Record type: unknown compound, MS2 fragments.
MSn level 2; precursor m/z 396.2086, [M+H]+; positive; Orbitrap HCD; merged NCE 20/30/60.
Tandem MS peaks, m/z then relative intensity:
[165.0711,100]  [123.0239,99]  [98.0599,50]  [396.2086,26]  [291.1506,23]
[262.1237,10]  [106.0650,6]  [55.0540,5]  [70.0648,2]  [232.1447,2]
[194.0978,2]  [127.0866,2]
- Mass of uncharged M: 395.2009
- State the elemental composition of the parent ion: C23H27FN3O2+
- Write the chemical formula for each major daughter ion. 291.1506 C16H20FN2O2+, 262.1237 C15H17FNO2+, 165.0711 C10H10FO+, 123.0239 C7H4FO+, 106.0650 C7H8N+, 98.0599 C5H8NO+, 55.0540 C4H7+
- Composition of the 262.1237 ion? C15H17FNO2+
- Proposed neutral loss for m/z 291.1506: C7H7N
- Identify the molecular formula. C23H26FN3O2
- Contained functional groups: lactam; ketone; tertiary amine; aniline nitrogen; benzene ring; piperidine; aryl fluoride
- What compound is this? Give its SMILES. O=C(CCCN1CCC2(CC1)C(=O)NCN2c1ccccc1)c1ccc(F)cc1
- What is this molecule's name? spiperone
